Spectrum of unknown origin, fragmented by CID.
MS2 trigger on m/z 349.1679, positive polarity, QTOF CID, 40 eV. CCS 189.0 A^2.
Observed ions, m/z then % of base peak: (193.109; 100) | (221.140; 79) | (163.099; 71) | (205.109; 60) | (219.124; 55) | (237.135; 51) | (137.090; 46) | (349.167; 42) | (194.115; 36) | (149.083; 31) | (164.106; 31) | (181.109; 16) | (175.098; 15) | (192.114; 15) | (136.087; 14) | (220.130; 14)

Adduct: [M+H]+
Formula: C17H21FN4O3
Smiles: OC(CNc1cc(N2CCOCC2)ncn1)COc1ccc(F)cc1
